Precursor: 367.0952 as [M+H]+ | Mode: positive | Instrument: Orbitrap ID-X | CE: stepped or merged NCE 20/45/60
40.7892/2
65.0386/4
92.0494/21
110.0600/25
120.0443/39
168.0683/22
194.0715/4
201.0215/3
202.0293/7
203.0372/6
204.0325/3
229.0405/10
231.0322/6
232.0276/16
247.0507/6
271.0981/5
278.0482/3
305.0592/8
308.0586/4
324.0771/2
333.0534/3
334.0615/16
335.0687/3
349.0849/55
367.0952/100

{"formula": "C19H15ClN4O2", "fragments": "349.0849 C19H14ClN4O+, 334.0615 C18H11ClN4O+, 305.0592 C17H10ClN4+, 232.0276 C11H7ClN3O+, 231.0322 C12H8ClN2O+, 168.0683 C11H8N2+, 120.0443 C7H6NO+, 92.0494 C6H6N+", "neutral_losses": "H2O (water) to 349.0849", "class": "Indoles and derivatives / Pyridoindoles", "groups": "amide, methoxy, benzene ring, pyridine, indole, aryl chloride", "smiles": "COc1c(Cl)cc2c([nH]c3cnccc32)c1NC(=O)c1cccnc1C"}
